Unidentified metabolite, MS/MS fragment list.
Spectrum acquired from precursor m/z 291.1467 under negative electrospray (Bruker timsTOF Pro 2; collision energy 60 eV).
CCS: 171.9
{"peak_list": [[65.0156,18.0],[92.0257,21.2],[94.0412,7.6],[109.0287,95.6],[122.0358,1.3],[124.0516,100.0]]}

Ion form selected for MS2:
[M-H]-
Top-ranked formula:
C14H20N4O3
What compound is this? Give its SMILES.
COc1nccc(NC(=O)NC2CCOC(C3CC3)C2)n1
Identified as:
1-(2-cyclopropyloxan-4-yl)-3-(2-methoxypyrimidin-4-yl)urea
